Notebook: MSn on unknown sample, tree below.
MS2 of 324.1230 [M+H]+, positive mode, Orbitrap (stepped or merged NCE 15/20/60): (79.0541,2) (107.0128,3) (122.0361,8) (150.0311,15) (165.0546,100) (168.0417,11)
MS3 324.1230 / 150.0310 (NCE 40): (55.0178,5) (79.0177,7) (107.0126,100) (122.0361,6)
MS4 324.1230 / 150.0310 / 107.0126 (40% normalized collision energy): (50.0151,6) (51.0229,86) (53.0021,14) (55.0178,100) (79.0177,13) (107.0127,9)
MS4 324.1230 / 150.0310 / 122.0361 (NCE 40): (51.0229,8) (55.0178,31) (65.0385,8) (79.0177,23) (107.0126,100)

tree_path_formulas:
C19H18NO4+, minus C11H12NO gives C8H6O3+, minus C2H3O gives C6H3O2+
C19H18NO4+, minus C11H12NO gives C8H6O3+, minus CO gives C7H6O2+
FORMULA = C19H17NO4
SMILES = COc1cccc(OC)c1C(=O)Oc1cccc2ccc(C)nc12
NAME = GNF-Pf-1456
